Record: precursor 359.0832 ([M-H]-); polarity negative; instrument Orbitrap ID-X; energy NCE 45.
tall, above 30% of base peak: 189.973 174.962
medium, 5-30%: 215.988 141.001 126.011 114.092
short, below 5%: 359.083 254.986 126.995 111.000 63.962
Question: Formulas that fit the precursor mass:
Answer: C8H16Cl2F2N10 (+0.1 ppm), C11H11F3N8O3 (-0.4 ppm), C15H21ClN2O4S (-1.6 ppm), C14H19ClFN4O2P (-3.7 ppm); 61 CHNOPSFCl formulas within 5 ppm
Question: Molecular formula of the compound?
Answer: C15H21ClN2O4S
Question: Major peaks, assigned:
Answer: 215.988 C8H7ClNO2S-, 189.973 C6H5ClNO2S-, 174.962 C6H4ClO2S-, 141.001 C6H5O2S-, 114.092 C6H12NO-, 111.000 C6H4Cl-
Question: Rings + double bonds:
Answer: 6
Question: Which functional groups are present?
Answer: amide; alcohol; sulfonamide; benzene ring; aryl chloride
Question: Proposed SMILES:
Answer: CC(NS(=O)(=O)c1ccc(Cl)cc1)C(=O)NCC1(O)CCCC1
